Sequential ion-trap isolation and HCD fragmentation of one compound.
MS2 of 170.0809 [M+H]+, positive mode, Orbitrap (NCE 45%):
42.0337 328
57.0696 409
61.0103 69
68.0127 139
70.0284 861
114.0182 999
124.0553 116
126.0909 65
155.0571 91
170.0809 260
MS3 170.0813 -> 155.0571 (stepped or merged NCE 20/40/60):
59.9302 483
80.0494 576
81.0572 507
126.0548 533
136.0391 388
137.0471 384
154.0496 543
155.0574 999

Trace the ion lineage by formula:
C8H12NO3+ -(CH3)-> C7H9NO3+
Formula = C8H11NO3
Smiles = c1(C(C)(C)C)ocnc1C(=O)O
Name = 5-tert-butyl-1,3-oxazole-4-carboxylic acid
